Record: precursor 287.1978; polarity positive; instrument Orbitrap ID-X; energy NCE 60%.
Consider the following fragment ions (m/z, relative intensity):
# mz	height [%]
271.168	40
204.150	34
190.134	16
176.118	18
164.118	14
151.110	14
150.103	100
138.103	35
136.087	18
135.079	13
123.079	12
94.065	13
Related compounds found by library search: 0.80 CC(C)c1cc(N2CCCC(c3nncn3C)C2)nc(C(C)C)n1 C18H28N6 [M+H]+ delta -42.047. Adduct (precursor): [M+H]+. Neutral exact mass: 286.1906. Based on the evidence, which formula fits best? C15H22N6. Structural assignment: Cc1nc(C2CCCN(c3cc(C(C)C)ncn3)C2)n[nH]1.
